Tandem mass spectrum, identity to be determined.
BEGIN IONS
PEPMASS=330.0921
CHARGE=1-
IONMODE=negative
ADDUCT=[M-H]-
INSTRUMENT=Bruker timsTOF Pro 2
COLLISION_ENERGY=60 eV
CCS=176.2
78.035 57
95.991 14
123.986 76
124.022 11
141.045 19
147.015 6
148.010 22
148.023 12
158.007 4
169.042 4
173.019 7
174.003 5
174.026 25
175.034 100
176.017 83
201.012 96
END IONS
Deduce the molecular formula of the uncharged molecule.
C16H17N3O3S
Top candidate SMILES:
O=C(Nc1ccsc1C(=O)NC1CCCOC1)c1ccncc1
Chemical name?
N-{2-[(oxan-3-yl)carbamoyl]thiophen-3-yl}pyridine-4-carboxamide
